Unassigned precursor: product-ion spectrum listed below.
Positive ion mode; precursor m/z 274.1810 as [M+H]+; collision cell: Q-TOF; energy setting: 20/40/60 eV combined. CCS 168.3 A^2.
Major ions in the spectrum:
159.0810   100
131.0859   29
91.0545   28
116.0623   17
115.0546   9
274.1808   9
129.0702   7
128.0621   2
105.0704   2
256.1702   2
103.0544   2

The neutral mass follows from [M+H]+ as 274.1810 - 1.0073 = 273.1737 Da.
Filtering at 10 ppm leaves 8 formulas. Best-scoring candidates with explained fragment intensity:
C10H23N7S +0.6 ppm, 15%
C17H23NO2 +3.1 ppm, 100%
C7H21F2N7O2 +4.6 ppm, 4%
C12H24ClN5 +6.2 ppm, 51%
C10H20FN7O +8.7 ppm, 76%
Formula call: C17H23NO2 | +3.1 ppm | RDBE 7
Major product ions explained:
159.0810 C11H11O+, loss of C6H13NO
131.0859 C10H11+, loss of C7H13NO2
129.0702 C10H9+, loss of C7H15NO2
116.0623 C9H8+, loss of C8H16NO2
115.0546 C9H7+, loss of C8H17NO2
91.0545 C7H7+, loss of C10H17NO2; benzyl/tropylium
Pretty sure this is Cc1ccc(C(=O)NCC(CO)C2CC2)c2c1CCC2 - formula checks out as C17H23NO2.
